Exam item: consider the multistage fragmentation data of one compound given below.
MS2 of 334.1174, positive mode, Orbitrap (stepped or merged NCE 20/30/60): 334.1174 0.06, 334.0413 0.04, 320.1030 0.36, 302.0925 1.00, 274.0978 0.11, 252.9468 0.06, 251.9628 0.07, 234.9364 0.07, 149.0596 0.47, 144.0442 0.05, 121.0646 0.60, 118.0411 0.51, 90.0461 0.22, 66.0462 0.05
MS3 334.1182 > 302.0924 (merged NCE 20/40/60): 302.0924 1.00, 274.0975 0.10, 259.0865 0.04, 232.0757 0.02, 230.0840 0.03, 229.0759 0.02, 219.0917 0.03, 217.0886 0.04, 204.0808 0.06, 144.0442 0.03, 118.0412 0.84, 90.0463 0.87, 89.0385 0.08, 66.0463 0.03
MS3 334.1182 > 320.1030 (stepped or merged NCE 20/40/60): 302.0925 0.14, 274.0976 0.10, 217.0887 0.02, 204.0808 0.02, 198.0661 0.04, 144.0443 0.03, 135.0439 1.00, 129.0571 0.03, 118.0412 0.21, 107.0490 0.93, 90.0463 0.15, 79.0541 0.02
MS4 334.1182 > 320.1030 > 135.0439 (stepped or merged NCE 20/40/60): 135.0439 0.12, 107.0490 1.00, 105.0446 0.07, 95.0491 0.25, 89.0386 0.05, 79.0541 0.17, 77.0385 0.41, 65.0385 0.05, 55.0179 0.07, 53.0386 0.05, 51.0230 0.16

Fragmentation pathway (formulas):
C19H16N3O3+ -(CH4O)-> C18H12N3O2+
C19H16N3O3+ -(CH2)-> C18H14N3O3+ -(C10H7N3O)-> C8H7O2+
Q: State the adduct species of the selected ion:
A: [M+H]+
Q: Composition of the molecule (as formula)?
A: C19H15N3O3
Q: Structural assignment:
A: COC(=O)c1ccc(Cn2c(-c3nnco3)cc3ccccc32)cc1
